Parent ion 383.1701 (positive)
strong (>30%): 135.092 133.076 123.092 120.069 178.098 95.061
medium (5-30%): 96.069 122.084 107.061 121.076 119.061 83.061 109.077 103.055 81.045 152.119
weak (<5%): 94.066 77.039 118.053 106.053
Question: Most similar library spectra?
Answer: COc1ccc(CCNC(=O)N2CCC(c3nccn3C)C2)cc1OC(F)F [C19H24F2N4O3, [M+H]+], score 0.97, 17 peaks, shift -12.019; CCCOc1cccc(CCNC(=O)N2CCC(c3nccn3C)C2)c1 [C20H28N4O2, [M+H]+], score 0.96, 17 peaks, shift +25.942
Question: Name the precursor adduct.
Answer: [M+H]+
Question: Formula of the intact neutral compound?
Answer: C18H21F3N4O2
Question: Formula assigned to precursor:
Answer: C18H22F3N4O2+
Question: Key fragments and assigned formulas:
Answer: 135.092 C8H11N2+; 133.076 C8H9N2+; 123.092 C7H11N2+
Question: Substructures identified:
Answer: urea; benzene ring; pyrrolidine; imidazole; trifluoromethyl
Question: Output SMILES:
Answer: Cn1ccnc1C1CCN(C(=O)NCCc2ccccc2OC(F)(F)F)C1
Question: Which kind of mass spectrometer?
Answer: Bruker timsTOF Pro 2
Question: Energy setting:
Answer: 60 eV
Question: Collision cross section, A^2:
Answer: 178.9
